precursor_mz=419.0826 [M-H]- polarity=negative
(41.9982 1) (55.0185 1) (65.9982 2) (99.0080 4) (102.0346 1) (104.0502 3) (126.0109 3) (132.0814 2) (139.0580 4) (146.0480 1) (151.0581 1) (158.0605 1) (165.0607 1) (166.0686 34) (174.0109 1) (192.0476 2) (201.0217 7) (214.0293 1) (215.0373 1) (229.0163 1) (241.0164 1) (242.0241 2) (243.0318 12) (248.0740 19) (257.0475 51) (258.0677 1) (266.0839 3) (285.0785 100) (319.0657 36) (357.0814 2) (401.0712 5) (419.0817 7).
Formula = C20H21ClN2O4S
Fragments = 401.0712 C20H18ClN2O3S-, 166.0686 C9H12NS-, 126.0109 C6H5ClN-, 99.0080 C4H3O3-
Neutral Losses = H2O (water) to 401.0712
Groups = carboxylic acid, amide, benzene ring, thiophene, aryl chloride
Smiles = CC1CCc2c(sc(NC(=O)CCC(=O)O)c2C(=O)Nc2ccc(Cl)cc2)C1
Instrument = Orbitrap ID-X, MSn scans merged into one pseudo-MS2
Collision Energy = stepped or merged NCE 20/30/40/60
